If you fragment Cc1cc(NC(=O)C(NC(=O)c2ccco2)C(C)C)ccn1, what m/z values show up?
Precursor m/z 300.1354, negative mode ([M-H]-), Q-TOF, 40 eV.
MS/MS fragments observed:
≤ 5 %: 189.0531
5–30 %: 79.0195 [C5H3O-]	162.0675 [C8H8N3O-]
> 30 %: 107.0619 [C6H7N2-]
CCS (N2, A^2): 177.2
